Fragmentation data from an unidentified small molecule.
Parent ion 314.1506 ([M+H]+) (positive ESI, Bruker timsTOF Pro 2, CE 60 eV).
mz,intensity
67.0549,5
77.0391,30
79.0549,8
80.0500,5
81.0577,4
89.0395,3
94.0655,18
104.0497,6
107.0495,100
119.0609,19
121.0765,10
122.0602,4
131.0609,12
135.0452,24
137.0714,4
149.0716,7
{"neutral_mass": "313.1426", "precursor_ion": "C17H20N3O3+", "fragments": "149.0716 C8H9N2O+, 135.0452 C8H7O2+, 131.0609 C8H7N2+, 121.0765 C7H9N2+, 119.0609 C7H7N2+, 107.0495 C7H7O+, 79.0549 C6H7+, 77.0391 C6H5+", "diagnostic_ions": "77.0391 = phenyl", "formula": "C17H19N3O3", "rdbe": "10", "groups": "carboxylic acid; amide; benzene ring; pyrimidine", "smiles": "CC(C)c1ncncc1C(=O)N(C)Cc1ccc(C(=O)O)cc1"}
